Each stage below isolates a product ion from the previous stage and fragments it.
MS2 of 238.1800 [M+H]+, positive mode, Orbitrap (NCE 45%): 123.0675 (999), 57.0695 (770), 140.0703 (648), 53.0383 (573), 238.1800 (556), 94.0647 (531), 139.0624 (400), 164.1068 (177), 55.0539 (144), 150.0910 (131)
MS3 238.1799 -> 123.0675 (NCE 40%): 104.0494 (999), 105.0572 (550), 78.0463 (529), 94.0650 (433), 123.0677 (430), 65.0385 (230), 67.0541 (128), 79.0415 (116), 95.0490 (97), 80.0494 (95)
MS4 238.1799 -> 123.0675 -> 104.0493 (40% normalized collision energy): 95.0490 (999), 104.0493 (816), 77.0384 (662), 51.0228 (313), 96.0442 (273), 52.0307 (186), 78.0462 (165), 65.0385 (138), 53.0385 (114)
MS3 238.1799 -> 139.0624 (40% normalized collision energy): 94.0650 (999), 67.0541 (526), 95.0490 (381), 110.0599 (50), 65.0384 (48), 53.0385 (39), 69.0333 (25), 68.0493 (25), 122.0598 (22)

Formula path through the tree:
C14H24NO2+ -(C7H15O)-> C7H9NO+ -(H3O)-> C7H6N+
C14H24NO2+ -(C7H15)-> C7H9NO2+
Question: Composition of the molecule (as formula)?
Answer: C14H23NO2
Question: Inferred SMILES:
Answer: C(C)(Cc1cc(C)cc(=O)n1O)CC(C)(C)C
Question: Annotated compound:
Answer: Piroctone
